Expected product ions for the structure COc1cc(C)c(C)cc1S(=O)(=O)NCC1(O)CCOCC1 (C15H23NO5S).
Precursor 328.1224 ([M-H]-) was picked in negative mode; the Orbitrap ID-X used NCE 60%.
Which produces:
large (> 30 %): 214.0533 [C9H12NO3S-] / 135.0682
medium (5–30 %): 77.9649 [NO2S-] / 182.0272 [C8H8NO2S-] / 79.9805 [H2NO2S-] / 78.9728 [HNO2S-]
small (≤ 5 %): 63.9618 [O2S-] / 199.0425 [C9H11O3S-]
